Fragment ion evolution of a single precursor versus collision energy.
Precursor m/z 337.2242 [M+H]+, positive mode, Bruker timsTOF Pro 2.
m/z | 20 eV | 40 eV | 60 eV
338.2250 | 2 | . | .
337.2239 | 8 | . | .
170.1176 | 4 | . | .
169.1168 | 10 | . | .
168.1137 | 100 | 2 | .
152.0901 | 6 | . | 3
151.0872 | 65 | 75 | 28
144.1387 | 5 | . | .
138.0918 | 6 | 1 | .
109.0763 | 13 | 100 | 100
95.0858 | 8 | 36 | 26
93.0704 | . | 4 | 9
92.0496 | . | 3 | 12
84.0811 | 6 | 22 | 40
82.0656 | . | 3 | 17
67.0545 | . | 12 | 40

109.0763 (C6H9N2+) becomes the base peak at high energy, while 168.1137 (C8H14N3O+) holds that role at low energy.
What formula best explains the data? C17H28N4O3. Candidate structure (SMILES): COCCC1(CNC(=O)NC2(c3noc(C)n3)CCCC2)CCC1. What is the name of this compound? 3-{[1-(2-methoxyethyl)cyclobutyl]methyl}-1-[1-(5-methyl-1,2,4-oxadiazol-3-yl)cyclopentyl]urea.
